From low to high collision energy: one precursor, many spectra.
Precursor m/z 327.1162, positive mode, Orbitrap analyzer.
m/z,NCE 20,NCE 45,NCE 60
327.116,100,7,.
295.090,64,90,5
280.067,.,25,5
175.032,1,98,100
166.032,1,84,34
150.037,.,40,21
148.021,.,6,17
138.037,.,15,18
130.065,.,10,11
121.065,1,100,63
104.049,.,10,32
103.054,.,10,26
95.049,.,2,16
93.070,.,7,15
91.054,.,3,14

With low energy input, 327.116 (C18H19N2O2S+) is the prominent product ion; with high energy input, 175.032 (C9H7N2S+) is.
State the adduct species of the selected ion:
[M+H]+
Interpreted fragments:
295.090 C17H15N2OS+; 280.067 C16H12N2OS+; 175.032 C9H7N2S+; 121.065 C8H9O+; 103.054 C8H7+; 95.049 C6H7O+; 93.070 C7H9+; 91.054 C7H7+
Elemental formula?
C18H18N2O2S
Annotated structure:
COCCc1ccc(Oc2ncnc3sc4c(c23)CCC4)cc1
